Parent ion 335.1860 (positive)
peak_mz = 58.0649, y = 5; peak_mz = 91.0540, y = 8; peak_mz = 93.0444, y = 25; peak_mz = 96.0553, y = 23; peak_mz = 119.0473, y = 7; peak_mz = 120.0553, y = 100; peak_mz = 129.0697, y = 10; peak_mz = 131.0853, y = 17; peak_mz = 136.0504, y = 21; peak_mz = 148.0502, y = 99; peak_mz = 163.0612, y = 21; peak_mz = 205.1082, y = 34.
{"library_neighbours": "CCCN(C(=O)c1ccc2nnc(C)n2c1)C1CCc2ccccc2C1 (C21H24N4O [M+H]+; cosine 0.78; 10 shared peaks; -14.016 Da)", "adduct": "[M+H]+", "neutral_mass": "334.1794", "candidate_formulas": "C20H30S2 (-0.5 ppm), C16H27FO6 (-1.3 ppm), C20H22N4O (-1.9 ppm), C15H22F4N4 (+2.0 ppm), C19H26O5 (+2.1 ppm); 15 CHNOPSFCl formulas within 5 ppm", "formula": "C20H22N4O", "fragments": "205.1082 C10H13N4O+, 163.0612 C7H7N4O+, 148.0502 C7H6N3O+, 131.0853 C10H11+, 129.0697 C10H9+, 120.0553 C6H6N3+, 119.0473 C6H5N3+, 91.0540 C7H7+", "diagnostic_ions": "91.0540 = benzyl/tropylium", "groups": "amide; benzene ring; pyridine", "smiles": "C(C)CN(C(=O)c1ccc2nncn2c1)C1CCc2ccccc2C1", "name": "N-propyl-N-(1,2,3,4-tetrahydronaphthalen-2-yl)-[1,2,4]triazolo[4,3-a]pyridine-6-carboxamide", "instrument": "Orbitrap ID-X", "collision_energy": "NCE 60"}
